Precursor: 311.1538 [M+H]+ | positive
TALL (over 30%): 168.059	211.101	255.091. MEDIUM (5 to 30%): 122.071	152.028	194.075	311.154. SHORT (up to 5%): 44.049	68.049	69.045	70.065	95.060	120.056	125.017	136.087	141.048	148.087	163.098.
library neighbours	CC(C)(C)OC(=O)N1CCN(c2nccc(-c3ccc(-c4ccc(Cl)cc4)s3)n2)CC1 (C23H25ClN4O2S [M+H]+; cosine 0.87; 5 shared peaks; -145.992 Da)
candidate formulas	C14H22N4O2S (+0.6 ppm), C13H24ClFN2O3 (+1.9 ppm), C9H17F3N8O (-3.9 ppm), C11H20F6N2O (-4.7 ppm); 15 CHNOPSFCl formulas within 5 ppm
formula	C14H22N4O2S
precursor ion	C14H23N4O2S+
smiles	c1cc(N2CCN(C(=O)OC(C)(C)C)CC2)nc(SC)n1
instrument	Orbitrap ID-X, MSn scans merged into one pseudo-MS2
collision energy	stepped or merged NCE 20/30/40/60
